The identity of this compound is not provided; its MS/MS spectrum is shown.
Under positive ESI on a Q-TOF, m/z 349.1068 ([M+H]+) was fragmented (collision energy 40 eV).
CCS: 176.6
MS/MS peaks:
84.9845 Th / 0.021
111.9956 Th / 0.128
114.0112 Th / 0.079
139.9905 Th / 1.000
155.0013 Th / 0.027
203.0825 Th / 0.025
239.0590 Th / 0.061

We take [M+H]+, so the intact neutral weighs 349.1068 - 1.0073 = 348.0995 Da.
Taking C16H17ClN4O3 from the 109 candidates at 10 ppm (+1.7 ppm error, RDBE 10).
Peak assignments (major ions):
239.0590 C11H12ClN2O2+, loss of C5H6N2O
139.9905 C6H3ClNO+, loss of C10H15N3O2
114.0112 C5H5ClN+, loss of C11H13N3O3
111.9956 C5H3ClN+, loss of C11H15N3O3
Which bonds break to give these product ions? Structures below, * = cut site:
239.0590 *C1C(C)OCCN1C(=O)c1ccncc1Cl
139.9905 *C(=O)c1ccncc1Cl
114.0112 *c1ccncc1Cl
111.9956 *c1ccncc1Cl
Structure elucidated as CC1OCCN(C(=O)c2ccncc2Cl)C1c1nc(C2CC2)no1; its formula is C16H17ClN4O3.
